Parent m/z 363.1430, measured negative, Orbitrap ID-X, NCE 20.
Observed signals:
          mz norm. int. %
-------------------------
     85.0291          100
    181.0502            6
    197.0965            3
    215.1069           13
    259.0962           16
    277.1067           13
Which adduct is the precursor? [M-H]-. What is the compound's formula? C19H24O7. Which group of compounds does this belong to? Lipids and lipid-like molecules > Prenol lipids > Terpene lactones. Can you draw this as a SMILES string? C=C(C)C(=O)OC1CC(C)(O)C(=O)CC(O)C(C)=CC2OC(=O)C(=C)C21.
